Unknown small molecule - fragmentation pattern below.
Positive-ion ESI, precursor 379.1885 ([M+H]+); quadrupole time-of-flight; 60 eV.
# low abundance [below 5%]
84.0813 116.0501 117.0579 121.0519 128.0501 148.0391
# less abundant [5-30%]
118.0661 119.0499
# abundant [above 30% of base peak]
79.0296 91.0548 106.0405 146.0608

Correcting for [M+H]+, the parent compound comes out at 379.1885 - 1.0073 = 378.1812 Da.
Accurate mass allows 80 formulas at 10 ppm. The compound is C20H22N6O2 (+2.1 ppm, 13 rings plus double bonds).
Sub-formulas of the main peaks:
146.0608 C9H8NO+, loss of C11H15N5O
128.0501 C9H6N+, loss of C11H17N5O2
119.0499 C8H7O+, loss of C12H16N6O
118.0661 C8H8N+, loss of C12H15N5O2
91.0548 C7H7+, loss of C13H16N6O2; benzyl/tropylium
84.0813 C5H10N+, loss of C15H13N5O2; tetrahydropyridinium (piperidine type)
79.0296 C4H3N2+, loss of C16H20N4O2
Rough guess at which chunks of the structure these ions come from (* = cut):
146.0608 *Cc1ccc(CNC(*)=O)cc1
118.0661 *Cc1ccc(CN*)cc1
84.0813 *N1CCCCC1
79.0296 *c1cnccn1
All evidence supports C20H22N6O2 with the connectivity c1cc(CNC(=O)c2nc(-c3cnccn3)no2)ccc1CN1CCCCC1.
